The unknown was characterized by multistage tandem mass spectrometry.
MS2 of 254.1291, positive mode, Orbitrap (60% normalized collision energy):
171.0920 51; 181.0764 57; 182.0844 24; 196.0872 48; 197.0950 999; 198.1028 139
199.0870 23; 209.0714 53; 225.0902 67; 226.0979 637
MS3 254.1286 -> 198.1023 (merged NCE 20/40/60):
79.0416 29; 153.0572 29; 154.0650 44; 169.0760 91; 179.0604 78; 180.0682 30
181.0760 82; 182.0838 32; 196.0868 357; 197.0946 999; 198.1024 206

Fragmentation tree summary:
C15H16N3O+ -(C3H4O)-> C12H12N3+
Q: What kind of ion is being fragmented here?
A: [M+H]+
Q: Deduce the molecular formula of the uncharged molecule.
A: C15H15N3O
Q: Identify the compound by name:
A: Ethacridine
Q: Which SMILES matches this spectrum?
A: CCOc1ccc2nc3cc(N)ccc3c(N)c2c1
